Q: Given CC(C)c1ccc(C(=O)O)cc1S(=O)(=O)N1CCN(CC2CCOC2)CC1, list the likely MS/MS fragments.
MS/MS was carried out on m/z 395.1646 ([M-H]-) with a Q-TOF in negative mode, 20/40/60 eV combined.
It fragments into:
m/z 63.963 intensiteit 8 / m/z 64.971 intensiteit 11 / m/z 233.097 intensiteit 98 / m/z 267.117 intensiteit 4 / m/z 351.176 intensiteit 3 / m/z 395.165 intensiteit 100
